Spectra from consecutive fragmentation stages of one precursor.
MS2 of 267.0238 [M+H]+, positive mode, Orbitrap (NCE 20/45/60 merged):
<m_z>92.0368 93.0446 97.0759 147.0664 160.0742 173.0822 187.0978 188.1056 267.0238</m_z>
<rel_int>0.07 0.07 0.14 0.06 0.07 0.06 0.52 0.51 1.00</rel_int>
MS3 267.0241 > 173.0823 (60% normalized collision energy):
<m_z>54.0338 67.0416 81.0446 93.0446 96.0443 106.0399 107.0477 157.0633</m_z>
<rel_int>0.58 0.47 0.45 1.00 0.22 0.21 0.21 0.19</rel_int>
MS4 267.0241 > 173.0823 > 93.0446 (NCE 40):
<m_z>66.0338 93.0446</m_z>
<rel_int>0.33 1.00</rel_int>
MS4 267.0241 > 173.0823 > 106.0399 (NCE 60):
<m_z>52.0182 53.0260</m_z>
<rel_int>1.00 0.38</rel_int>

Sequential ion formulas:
C10H12BrN4+ -(CH3Br)-> C9H9N4+ -(C4H4N2)-> C5H5N2+
C10H12BrN4+ -(CH3Br)-> C9H9N4+ -(C4H5N)-> C5H4N3+
Composition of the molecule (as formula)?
C10H11BrN4
Q: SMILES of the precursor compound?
Brc1c[nH]c(-c2nnc3n2CCCC3)c1
